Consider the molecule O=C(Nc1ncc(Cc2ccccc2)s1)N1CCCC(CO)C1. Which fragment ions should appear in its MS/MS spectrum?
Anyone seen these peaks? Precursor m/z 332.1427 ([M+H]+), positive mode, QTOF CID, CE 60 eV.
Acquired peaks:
77.0385 7%
79.0544 18%
81.0702 23%
85.9697 14%
88.0392 11%
91.0547 100%
96.0811 7%
98.0969 21%
115.0546 14%
116.1074 16%
130.0662 5%
135.0265 7%
138.9966 10%
147.0266 15%
191.0642 11%
217.0444 72%
